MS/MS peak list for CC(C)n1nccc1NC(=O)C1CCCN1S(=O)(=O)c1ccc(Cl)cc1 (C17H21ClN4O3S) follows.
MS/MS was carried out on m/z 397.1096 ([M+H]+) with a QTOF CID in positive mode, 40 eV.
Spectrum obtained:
BEGIN PEAKS
110.9999 / 212
139.0064 / 28
174.9622 / 779
244.0202 / 999
END PEAKS
Collision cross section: 190.9
